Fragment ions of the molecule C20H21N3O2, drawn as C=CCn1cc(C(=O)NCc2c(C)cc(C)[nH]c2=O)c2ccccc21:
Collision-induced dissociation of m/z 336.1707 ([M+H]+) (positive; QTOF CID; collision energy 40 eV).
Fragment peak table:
108.081 [7.5]
124.076 [3.2]
129.070 [6.6]
136.076 [63.1]
156.045 [3.1]
156.081 [17.0]
158.096 [2.5]
184.076 [100.0]
Ion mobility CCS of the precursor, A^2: 185.1
